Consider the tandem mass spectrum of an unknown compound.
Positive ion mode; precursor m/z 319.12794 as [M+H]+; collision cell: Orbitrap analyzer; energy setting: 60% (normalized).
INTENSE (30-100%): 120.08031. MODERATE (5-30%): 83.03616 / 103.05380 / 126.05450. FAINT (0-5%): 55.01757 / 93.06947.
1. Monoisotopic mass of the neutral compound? 318.1216
2. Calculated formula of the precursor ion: C16H19N2O5+
3. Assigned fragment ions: 126.05450 C6H8NO2+; 120.08031 C8H10N+; 103.05380 C8H7+
4. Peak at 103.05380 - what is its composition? C8H7+
5. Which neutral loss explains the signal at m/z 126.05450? C10H11NO3
6. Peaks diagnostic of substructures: 120.08031 = phenylalanine immonium
7. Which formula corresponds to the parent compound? C16H18N2O5
8. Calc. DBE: 9
9. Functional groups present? carboxylic acid; amide; methoxy; benzene ring
10. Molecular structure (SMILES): COc1cc(CCC(=O)NC(Cc2ccccc2)C(=O)O)on1
